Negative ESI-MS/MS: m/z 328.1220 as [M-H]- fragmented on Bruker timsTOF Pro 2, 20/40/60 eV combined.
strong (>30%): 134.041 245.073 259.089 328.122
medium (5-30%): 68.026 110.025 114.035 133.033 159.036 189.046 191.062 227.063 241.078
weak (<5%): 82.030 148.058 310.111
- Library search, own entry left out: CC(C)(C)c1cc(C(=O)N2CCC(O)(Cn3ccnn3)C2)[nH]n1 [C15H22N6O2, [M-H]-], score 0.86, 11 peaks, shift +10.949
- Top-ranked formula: C16H16FN5O2
- Product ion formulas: 259.089 C14H12FN2O2-; 245.073 C13H10FN2O2-; 227.063 C13H8FN2O-; 134.041 C8H5FN-; 133.033 C8H4FN-
- Total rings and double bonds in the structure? 11
- Identify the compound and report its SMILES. O=C(c1cc2c(F)cccc2[nH]1)N1CCC(O)(Cn2ccnn2)C1
